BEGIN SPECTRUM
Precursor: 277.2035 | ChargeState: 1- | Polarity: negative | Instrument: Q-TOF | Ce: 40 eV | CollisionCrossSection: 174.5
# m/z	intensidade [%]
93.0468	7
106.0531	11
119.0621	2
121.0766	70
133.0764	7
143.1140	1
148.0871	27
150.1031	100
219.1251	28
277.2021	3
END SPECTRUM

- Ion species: [M-H]-
- Which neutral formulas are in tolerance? C15H26N4O (+0.4 ppm), C14H30O5 (+5.2 ppm), C14H31ClN2O (-6.2 ppm); 6 CHNOPSFCl formulas within 10 ppm
- What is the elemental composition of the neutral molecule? C15H26N4O
- Best-matching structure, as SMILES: CC(C)C(C(=O)N1CCC(c2c[nH]cn2)CC1)N(C)C
